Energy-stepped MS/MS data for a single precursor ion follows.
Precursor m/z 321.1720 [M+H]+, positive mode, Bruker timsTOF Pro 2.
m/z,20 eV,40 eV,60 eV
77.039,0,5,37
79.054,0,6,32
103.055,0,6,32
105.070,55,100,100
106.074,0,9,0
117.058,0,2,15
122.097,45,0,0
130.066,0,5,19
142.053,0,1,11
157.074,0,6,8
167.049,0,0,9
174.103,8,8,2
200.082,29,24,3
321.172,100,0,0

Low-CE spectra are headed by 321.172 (C19H21N4O+); high-CE spectra are headed by 105.070 (C8H9+).
- Write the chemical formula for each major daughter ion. 200.082 C11H10N3O+; 142.053 C9H6N2+; 130.066 C9H8N+; 122.097 C8H12N+; 105.070 C8H9+; 103.055 C8H7+; 79.054 C6H7+; 77.039 C6H5+
- Write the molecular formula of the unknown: C19H20N4O
- Resolved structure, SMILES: Cn1cc(-c2ccccc2)c(NC(=O)NCCc2ccccc2)n1
